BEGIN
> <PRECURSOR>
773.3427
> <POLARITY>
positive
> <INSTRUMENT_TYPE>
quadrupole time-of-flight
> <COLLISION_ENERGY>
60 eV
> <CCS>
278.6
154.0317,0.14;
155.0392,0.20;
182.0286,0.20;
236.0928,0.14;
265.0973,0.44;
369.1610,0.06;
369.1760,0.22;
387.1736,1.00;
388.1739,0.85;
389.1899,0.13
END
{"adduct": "[2M+H]+", "formula": "C21H26N2O3S", "precursor_ion": "C42H53N4O6S2+", "groups": "amide, benzene ring, piperidine, thiazole", "smiles": "Cc1ccc(C)c(OC2CCN(C(=O)c3cnc(C4CCCO4)s3)CC2)c1"}
